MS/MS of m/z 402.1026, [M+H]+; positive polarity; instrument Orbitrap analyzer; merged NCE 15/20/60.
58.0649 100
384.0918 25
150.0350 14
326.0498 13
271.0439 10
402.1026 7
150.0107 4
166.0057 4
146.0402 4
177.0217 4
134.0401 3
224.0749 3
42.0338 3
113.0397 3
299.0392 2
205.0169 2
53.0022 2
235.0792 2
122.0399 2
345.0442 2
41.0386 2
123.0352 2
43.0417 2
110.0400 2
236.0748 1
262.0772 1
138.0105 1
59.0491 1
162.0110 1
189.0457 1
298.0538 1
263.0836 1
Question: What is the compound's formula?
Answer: C20H17ClFN3O3
Question: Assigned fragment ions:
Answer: 384.0918 C20H16ClFN3O2+, 326.0498 C17H10ClFN3O+, 271.0439 C15H9ClFN2+, 177.0217 C9H6ClN2+, 58.0649 C3H8N+
Question: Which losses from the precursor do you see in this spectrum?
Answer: H2O (water) to 384.0918
Question: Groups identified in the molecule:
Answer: amide; alcohol; benzene ring; aryl fluoride; aryl chloride
Question: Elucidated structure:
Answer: CC(CO)NC(=O)c1cc(-c2ccc(Cl)cc2)nn(-c2cccc(F)c2)c1=O
